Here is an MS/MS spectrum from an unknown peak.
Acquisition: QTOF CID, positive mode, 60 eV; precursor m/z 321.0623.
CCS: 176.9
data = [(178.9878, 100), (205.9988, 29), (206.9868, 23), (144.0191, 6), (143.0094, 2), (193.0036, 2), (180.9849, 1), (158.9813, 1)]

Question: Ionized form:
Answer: [M+H]+
Question: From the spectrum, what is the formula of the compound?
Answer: C13H12ClF3N2O2
Question: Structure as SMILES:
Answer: N1(C(C)=O)CC(NC(=O)c2cc(Cl)cc(C(F)(F)F)c2)C1
